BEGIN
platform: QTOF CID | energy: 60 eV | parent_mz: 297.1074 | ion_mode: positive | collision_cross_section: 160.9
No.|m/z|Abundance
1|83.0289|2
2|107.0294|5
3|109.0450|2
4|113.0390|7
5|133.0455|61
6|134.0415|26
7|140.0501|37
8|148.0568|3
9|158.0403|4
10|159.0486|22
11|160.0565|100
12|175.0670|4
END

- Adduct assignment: [M+H]+
- Based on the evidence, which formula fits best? C14H17FN2O2S
- Write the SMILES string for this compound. CCCS(=O)(=O)N(C)Cc1cc(F)cc2cccnc12
- What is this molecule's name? N-[(6-fluoroquinolin-8-yl)methyl]-N-methylpropane-1-sulfonamide
